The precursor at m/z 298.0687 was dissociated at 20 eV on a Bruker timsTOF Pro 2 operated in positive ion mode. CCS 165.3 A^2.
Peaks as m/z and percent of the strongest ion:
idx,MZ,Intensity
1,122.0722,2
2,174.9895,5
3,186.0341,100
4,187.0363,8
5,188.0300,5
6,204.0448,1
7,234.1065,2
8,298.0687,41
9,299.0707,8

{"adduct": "[M+H]+", "neutral_mass": "297.0606", "candidate_formulas": "C10H20NO3PS2 (-2.7 ppm), C12H15N3O2S2 (+2.9 ppm), C11H12ClN5O3 (-4.9 ppm), C7H13F2N7S2 (-9.3 ppm); 50 CHNOPSFCl formulas within 10 ppm", "formula": "C12H15N3O2S2", "rdbe": "7", "groups": "sulfonamide; thiophene; pyrimidine", "name": "N-(4,6-dimethylpyrimidin-2-yl)-5-ethylthiophene-2-sulfonamide", "smiles": "O=S(=O)(Nc1nc(C)cc(C)n1)c1ccc(CC)s1"}
